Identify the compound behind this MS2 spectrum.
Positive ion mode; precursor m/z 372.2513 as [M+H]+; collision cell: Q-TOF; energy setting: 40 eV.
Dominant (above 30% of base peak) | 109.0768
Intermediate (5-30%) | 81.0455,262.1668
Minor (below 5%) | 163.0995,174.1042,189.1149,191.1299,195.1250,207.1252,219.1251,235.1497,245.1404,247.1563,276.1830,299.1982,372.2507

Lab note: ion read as [M+H]+, so M = 372.2513 - 1.0073 = 371.2440 Da.
Got 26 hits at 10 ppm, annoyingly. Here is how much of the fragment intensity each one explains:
C19H29N7O +1.8 ppm, 100%
C18H33N3O5 +5.4 ppm, 95%
C19H34FN3OS +9.1 ppm, 93%
Top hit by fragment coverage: C19H29N7O [+1.8 ppm, RDBE 9]
My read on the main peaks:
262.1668 C13H20N5O+, loss of C6H10N2
247.1563 C13H19N4O+, loss of C6H11N3
219.1251 C11H15N4O+, loss of C8H15N3
189.1149 C10H13N4+, loss of C9H17N3O
109.0768 C6H9N2+, loss of C13H21N5O
81.0455 C4H5N2+, loss of C15H25N5O
Q: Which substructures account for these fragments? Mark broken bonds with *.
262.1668 *NC1CCN(c2nc(C(=O)N(C)C)nc(C)c2C)C1
247.1563 *C1CCN(c2nc(C(=O)N(C)C)nc(C)c2C)C1
189.1149 *NC1CCN(c2nc(*)nc(C)c2C)C1
109.0768 *Cc1ccnn1CC
The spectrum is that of 4-[(3R)-3-{[(1-ethyl-1H-pyrazol-5-yl)methyl]amino}pyrrolidin-1-yl]-N,N,5,6-tetramethylpyrimidine-2-carboxamide, C19H29N7O, SMILES CCn1nccc1CNC1CCN(c2nc(C(=O)N(C)C)nc(C)c2C)C1.
